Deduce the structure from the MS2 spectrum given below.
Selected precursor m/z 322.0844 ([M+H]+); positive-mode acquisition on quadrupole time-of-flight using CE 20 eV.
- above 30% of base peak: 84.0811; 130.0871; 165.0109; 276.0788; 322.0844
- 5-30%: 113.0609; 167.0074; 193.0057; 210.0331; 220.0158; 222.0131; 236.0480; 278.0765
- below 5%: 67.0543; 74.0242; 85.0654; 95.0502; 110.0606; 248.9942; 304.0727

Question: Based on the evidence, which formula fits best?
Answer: C16H16ClNO4
Question: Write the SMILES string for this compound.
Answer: O=C(Cc1coc2cc(Cl)ccc12)NC(CC1CC1)C(=O)O
